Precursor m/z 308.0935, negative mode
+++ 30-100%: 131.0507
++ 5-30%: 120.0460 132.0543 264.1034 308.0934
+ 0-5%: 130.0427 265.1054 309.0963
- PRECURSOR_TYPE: [M-H]-
- Proposed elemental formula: C18H15NO4
- Fragment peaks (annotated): 264.1034 C17H14NO2-; 131.0507 C9H7O-; 120.0460 C7H6NO-
- Identify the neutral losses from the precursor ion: CO2 (carbon dioxide) to 264.1034
- What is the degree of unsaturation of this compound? 12
- Detected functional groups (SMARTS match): carboxylic acid, amide, benzene ring, furan
- Annotation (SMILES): O=C(O)c1ccc(C(=O)NCCc2cc3ccccc3o2)cc1
- Instrument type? Bruker timsTOF Pro 2
- Which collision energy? stepped 20/40/60 eV
- CCS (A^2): 189.2
